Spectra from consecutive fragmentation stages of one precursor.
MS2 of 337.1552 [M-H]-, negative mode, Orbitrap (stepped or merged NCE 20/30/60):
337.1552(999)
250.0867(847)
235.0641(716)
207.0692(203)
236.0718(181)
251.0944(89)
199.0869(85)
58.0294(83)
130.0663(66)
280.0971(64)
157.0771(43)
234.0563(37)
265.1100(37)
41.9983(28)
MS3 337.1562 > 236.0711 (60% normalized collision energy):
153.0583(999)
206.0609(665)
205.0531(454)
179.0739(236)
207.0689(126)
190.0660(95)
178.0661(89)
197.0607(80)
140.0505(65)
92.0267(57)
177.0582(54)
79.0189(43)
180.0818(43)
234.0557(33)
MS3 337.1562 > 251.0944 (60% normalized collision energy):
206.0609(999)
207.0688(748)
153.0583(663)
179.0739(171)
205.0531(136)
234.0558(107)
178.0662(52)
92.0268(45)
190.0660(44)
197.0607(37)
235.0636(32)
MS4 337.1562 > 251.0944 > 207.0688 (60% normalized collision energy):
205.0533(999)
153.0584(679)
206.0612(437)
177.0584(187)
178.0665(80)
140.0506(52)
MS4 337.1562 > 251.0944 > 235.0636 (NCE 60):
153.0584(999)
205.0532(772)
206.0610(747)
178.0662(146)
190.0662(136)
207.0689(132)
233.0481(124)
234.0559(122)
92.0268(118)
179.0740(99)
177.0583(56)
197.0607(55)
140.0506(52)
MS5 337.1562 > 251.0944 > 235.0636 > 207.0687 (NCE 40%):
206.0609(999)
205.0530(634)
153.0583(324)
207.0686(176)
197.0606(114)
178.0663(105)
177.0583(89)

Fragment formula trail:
C20H21N2O3- -(C4H8NO)-> C16H13NO2- -(C2H4O)-> C14H9NO-
C20H21N2O3- -(C4H8NO)-> C16H13NO2- -(CH4)-> C15H9NO2- -(CO)-> C14H9NO-
1. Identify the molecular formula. C20H22N2O3
2. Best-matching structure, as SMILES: COc1cccc(C(CNC(C)=O)c2c[nH]c3ccccc23)c1OC
